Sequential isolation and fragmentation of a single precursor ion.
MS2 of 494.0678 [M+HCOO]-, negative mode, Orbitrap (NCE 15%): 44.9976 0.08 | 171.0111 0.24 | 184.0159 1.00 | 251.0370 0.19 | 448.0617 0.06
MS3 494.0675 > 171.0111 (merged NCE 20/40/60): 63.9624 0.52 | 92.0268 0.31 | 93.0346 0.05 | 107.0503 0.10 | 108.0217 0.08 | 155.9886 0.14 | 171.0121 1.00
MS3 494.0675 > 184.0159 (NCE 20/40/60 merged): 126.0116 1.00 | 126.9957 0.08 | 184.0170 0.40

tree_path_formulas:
C22H21ClNO8S- -(C15H14ClNO5)-> C7H7O3S-
C22H21ClNO8S- -(C14H14O6S)-> C8H7ClNO2-
Q: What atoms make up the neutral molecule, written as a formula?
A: C21H20ClNO6S
Q: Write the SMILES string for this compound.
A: COc1ccc(S(=O)(=O)C(CNC(=O)COc2ccc(Cl)cc2)c2ccco2)cc1
